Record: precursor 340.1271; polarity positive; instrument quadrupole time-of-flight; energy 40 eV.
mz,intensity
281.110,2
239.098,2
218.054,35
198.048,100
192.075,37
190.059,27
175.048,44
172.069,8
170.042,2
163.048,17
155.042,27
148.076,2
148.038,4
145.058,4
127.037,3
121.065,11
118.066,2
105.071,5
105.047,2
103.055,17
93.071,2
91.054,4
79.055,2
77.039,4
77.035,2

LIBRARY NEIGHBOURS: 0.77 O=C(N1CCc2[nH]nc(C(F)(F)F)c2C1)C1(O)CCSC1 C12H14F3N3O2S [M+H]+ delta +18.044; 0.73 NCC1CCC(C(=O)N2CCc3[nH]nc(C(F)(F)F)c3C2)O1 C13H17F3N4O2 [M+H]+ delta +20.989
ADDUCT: [M+H]+
FORMULA: C16H16F3N3O2
FRAGMENTS: 218.054 C8H7F3N3O+, 192.075 C7H9F3N3+, 190.059 C7H7F3N3+, 175.048 C7H6F3N2+, 163.048 C6H6F3N2+
NAME: (2S)-2-hydroxy-3-phenyl-1-[3-(trifluoromethyl)-1H,4H,5H,6H,7H-pyrazolo[4,3-c]pyridin-5-yl]propan-1-one
SMILES: O=C(C(O)Cc1ccccc1)N1CCc2[nH]nc(C(F)(F)F)c2C1
